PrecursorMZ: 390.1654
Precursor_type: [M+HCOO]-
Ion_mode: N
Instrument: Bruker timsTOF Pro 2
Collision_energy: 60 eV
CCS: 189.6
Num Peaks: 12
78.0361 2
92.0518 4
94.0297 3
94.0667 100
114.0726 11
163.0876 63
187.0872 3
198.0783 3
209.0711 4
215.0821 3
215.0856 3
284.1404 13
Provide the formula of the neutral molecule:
C16H22F3N3O2
What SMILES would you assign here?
CCC(CNC(=O)c1cncc(N2CCOCC2)c1)CC(F)(F)F
Name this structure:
N-(2-ethyl-4,4,4-trifluorobutyl)-5-(morpholin-4-yl)pyridine-3-carboxamide
